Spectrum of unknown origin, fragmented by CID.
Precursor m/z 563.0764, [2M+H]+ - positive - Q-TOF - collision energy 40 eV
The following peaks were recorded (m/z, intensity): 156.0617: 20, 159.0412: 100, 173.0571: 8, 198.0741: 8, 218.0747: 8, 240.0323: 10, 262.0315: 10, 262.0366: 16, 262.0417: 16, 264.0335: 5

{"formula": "C10H10F3NO3S", "smiles": "NC(=O)CS(=O)(=O)Cc1cccc(C(F)(F)F)c1", "name": "2-{[3-(trifluoromethyl)phenyl]methanesulfonyl}acetamide"}
